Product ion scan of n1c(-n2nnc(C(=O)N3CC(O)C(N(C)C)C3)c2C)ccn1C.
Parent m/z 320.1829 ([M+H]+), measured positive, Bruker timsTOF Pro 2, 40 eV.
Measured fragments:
strong (>30%): 109.0767 164.0828 122.0721 136.0875 162.0666 134.0721
medium (5-30%): 121.0403 93.0455 95.0612 107.0611 100.0764 150.1036
